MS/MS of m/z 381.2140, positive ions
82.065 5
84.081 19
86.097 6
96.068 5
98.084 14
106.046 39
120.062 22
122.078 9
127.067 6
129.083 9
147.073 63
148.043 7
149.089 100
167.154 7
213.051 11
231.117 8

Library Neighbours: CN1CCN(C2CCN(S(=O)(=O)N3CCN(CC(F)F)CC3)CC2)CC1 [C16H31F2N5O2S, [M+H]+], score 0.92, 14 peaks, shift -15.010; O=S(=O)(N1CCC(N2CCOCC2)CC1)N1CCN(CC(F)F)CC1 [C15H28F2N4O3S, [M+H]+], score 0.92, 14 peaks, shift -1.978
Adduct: [M+H]+
Neutral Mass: 380.2058
Formula: C16H30F2N4O2S
Fragments: 149.089 C6H11F2N2+; 147.073 C6H9F2N2+; 106.046 C4H6F2N+
Diagnostic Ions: 84.081 = tetrahydropyridinium (piperidine type)
Smiles: O=S(=O)(N1CCC(N2CCCCC2)CC1)N1CCN(CC(F)F)CC1
Instrument: Bruker timsTOF Pro 2
Collision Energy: 60 eV
Ccs: 186.6
